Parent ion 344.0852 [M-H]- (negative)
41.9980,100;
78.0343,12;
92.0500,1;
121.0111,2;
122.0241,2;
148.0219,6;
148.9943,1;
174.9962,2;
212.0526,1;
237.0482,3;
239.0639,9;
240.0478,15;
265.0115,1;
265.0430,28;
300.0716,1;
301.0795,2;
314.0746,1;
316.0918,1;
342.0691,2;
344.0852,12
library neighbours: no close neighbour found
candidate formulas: C15H15F4N3S (+0.6 ppm), C18H17FNO3P (-1.5 ppm), C21H16NO2P (+1.8 ppm), C12H16F5N3OS (-2.7 ppm), C20H15N3OS (-3.2 ppm); 44 CHNOPSFCl formulas within 5 ppm
formula: C20H15N3OS
precursor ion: C20H14N3OS-
rdbe: 15
groups: amide, benzene ring, pyridine, thiazole
smiles: Cc1ccc2nc(-c3ccc(NC(=O)c4cccnc4)cc3)sc2c1
instrument: Orbitrap ID-X
collision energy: NCE 60%
